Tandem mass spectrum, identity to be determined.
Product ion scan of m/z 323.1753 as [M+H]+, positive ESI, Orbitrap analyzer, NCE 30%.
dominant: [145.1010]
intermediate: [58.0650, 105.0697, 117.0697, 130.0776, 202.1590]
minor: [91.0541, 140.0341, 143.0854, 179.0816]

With [M+H]+ as the ion type, we get M = 323.1753 - 1.0073 = 322.1680.
Accurate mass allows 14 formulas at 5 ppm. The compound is C20H22N2O2 (-0.3 ppm, 11 rings plus double bonds).
My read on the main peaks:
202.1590 C14H20N+, loss of C6H3NO2
145.1010 C11H13+, loss of C9H10N2O2
130.0776 C10H10+, loss of C10H13N2O2
117.0697 C9H9+, loss of C11H14N2O2
105.0697 C8H9+, loss of C12H14N2O2
Structure: Cc1ccccc1C1CC(N(C(=O)c2ncccc2O)C2CC2)C1 (C20H22N2O2).
